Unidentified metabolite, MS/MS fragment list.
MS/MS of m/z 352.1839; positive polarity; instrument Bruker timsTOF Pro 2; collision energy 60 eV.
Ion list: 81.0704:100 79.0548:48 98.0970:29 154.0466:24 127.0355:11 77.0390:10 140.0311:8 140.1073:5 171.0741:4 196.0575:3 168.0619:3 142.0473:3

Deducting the [M+H]+ adduct from the precursor gives 352.1839 - 1.0073 = 351.1766 Da.
formula_candidates=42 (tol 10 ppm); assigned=C18H23F2N3O2; error=+2.2 ppm; rdbe=8
Assign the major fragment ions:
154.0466 C8H6F2N+, loss of C10H18N2O2
140.0311 C7H4F2N+, loss of C11H20N2O2
127.0355 C7H5F2+, loss of C11H19N3O2
98.0970 C6H12N+, loss of C12H12F2N2O2
81.0704 C6H9+, loss of C12H15F2N3O2
79.0548 C6H7+, loss of C12H17F2N3O2
77.0390 C6H5+, loss of C12H19F2N3O2; phenyl
Annotation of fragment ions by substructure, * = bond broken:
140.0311 *CN(*)c1c(F)cccc1F
81.0704 *C1CCC(*)CC1
79.0548 *C1CCC(*)CC1
Which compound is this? N-(4-{[1-(2,6-difluorophenyl)-5-oxopyrrolidin-3-yl]amino}cyclohexyl)acetamide, C18H23F2N3O2, SMILES CC(=O)NC1CCC(NC2CC(=O)N(c3c(F)cccc3F)C2)CC1.
